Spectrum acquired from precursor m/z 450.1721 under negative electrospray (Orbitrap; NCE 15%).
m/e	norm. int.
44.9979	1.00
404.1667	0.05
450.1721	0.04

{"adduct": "[M+HCOO]-", "neutral_mass": "405.1752", "candidate_formulas": "C20H27F4NOS (-2.6 ppm), C20H24F5NO2 (+2.9 ppm), C22H25F2NO4 (-3.1 ppm), C13H27F3N5O4P (-3.4 ppm), C14H27ClF3N5O3 (-3.8 ppm); 54 CHNOPSFCl formulas within 5 ppm", "formula": "C22H25F2NO4", "neutral_losses": "CH2O2 (formic acid from the adduct) to 404.1667", "class": "Benzopyrans / 1-benzopyrans", "groups": "alcohol; secondary amine; benzene ring; aryl fluoride", "smiles": "OC(CNCC(O)C1CCc2cc(F)ccc2O1)C1CCc2cc(F)ccc2O1", "name": "Levonebivolol"}
